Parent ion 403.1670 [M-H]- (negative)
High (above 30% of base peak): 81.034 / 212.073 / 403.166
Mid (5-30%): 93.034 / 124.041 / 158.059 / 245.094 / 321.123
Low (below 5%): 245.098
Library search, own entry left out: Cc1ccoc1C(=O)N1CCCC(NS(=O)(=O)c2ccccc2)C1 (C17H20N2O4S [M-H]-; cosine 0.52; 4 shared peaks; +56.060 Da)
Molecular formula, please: C24H24N2O4
What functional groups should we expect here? amide; benzene ring; piperidine; furan
Candidate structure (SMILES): c1cc(C(=O)N2CCC(NC(=O)c3ccoc3C)CC2)ccc1Oc1ccccc1
Instrument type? Bruker timsTOF Pro 2
Which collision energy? 40 eV
CCS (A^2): 214.6
